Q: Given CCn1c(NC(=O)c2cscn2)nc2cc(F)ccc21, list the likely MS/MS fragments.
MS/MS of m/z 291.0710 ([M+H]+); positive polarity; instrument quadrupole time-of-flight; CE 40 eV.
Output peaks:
Masse 83.991, Int. 108; Masse 86.007, Int. 433; Masse 111.986, Int. 999; Masse 150.047, Int. 52; Masse 152.063, Int. 20; Masse 153.047, Int. 26; Masse 178.042, Int. 631; Masse 180.094, Int. 104; Masse 181.078, Int. 22; Masse 188.063, Int. 159; Masse 206.073, Int. 691; Masse 291.072, Int. 24
